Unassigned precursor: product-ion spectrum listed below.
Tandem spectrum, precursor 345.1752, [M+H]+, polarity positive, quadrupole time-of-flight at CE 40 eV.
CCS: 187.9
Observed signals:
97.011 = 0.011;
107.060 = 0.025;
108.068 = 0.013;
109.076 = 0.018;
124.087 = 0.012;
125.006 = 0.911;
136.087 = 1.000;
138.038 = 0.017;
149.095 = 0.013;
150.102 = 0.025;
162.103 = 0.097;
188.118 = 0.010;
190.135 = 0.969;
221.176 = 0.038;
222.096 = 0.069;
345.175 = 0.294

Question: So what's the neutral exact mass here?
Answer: 344.1671
Question: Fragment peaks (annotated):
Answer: 222.096 C12H16NOS+; 221.176 C12H21N4+; 190.135 C11H16N3+; 162.103 C9H12N3+; 136.087 C7H10N3+; 125.006 C6H5OS+
Question: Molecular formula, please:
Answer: C18H24N4OS
Question: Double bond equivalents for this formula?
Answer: 9
Question: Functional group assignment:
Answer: amide, aniline nitrogen, piperidine, thiophene, pyrimidine
Question: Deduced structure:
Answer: C(=O)(c1sccc1C)N(C)C1CCN(c2cc(C)nc(C)n2)CC1
